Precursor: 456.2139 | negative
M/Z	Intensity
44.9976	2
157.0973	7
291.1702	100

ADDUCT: [M+HCOO]-
CANDIDATE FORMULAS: C15H30F5N3O4 (+0.1 ppm), C23H29N3O4 (-0.3 ppm), C14H31FN7O4P (-0.5 ppm), C19H33F3NO3P (+1.7 ppm), C26H28F3N (-4.1 ppm); 38 CHNOPSFCl formulas within 5 ppm
FORMULA: C23H29N3O4
FRAGMENTS: 291.1702 C16H23N2O3-
GROUPS: methoxy; urea; carbamate; benzene ring
SMILES: COc1ccc(CCNC(=O)NC2CCCC(OC(=O)Nc3ccccc3)C2)cc1
INSTRUMENT: Orbitrap ID-X
COLLISION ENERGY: NCE 20%
